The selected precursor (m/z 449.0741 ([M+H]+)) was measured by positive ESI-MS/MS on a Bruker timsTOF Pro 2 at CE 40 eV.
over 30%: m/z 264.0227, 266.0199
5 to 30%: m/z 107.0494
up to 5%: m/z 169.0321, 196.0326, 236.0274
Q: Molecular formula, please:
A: C21H18ClFN2O4S
Q: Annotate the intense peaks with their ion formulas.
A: 264.0227 C13H8ClFNO2+
Q: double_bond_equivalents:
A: 13
Q: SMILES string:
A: CS(=O)(=O)c1ccc(CNC(=O)c2cn(C3CC3)c3cc(Cl)c(F)cc3c2=O)cc1
